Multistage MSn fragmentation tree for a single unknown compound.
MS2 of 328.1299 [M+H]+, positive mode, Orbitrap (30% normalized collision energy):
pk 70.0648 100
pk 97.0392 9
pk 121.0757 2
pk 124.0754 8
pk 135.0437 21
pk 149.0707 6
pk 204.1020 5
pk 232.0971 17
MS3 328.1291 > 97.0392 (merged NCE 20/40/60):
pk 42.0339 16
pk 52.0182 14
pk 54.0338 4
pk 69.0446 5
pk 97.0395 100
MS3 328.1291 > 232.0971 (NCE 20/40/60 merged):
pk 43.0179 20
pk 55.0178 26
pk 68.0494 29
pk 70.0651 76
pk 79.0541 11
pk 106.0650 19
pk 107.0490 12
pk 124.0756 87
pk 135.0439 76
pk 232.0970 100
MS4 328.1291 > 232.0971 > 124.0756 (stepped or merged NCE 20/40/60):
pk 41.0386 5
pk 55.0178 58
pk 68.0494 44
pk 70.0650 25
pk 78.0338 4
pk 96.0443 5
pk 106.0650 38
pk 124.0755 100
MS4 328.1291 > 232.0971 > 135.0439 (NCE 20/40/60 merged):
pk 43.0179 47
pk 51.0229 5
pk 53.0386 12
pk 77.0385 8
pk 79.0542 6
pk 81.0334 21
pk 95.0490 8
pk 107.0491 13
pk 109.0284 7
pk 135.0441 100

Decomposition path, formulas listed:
C17H18N3O4+ -(C13H13NO3)-> C4H5N2O+
C17H18N3O4+ -(C4H4N2O)-> C13H14NO3+ -(C6H4O2)-> C7H10NO+
C17H18N3O4+ -(C4H4N2O)-> C13H14NO3+ -(C5H7NO)-> C8H7O2+
What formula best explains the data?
C17H17N3O4
Propose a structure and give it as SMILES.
O=C(C1COc2ccccc2O1)N1CCC(Oc2cccnn2)C1
